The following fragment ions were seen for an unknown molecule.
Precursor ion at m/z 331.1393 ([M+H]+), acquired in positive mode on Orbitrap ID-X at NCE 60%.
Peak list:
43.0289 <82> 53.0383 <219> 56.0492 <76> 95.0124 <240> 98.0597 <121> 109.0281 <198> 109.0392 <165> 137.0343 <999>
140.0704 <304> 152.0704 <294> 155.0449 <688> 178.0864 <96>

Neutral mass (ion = [M+H]+): 331.1393 - 1.0073 = 330.1320 Da.
My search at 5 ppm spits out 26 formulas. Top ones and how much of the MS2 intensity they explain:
C11H19ClN8O2 +0.2 ppm, 100%
C10H19N8O3P +0.8 ppm, 100%
C16H18N4O4 -2.4 ppm, 97%
C15H21F2N2O2P +3.5 ppm, 80%
Fragment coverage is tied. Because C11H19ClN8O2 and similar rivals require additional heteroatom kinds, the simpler C16H18N4O4 is chosen (-2.4 ppm; RDBE 10).
Diagnostic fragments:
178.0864 C10H12NO2+, loss of C6H7N3O2
152.0704 C8H10NO2+, loss of C8H9N3O2
140.0704 C7H10NO2+, loss of C9H9N3O2
137.0343 C6H5N2O2+, loss of C10H14N2O2
109.0392 C5H5N2O+, loss of C11H14N2O3
109.0281 C6H5O2+, loss of C10H14N4O2
98.0597 C5H8NO+, loss of C11H11N3O3
Output: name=6-(3-((1,6-dimethyl-2-oxo-1,2-dihydropyridin-4-yl)oxy)azetidine-1-carbonyl)-2-methylpyridazin-3(2H)-one; formula=C16H18N4O4; smiles=Cc1cc(OC2CN(C(=O)c3ccc(=O)n(C)n3)C2)cc(=O)n1C
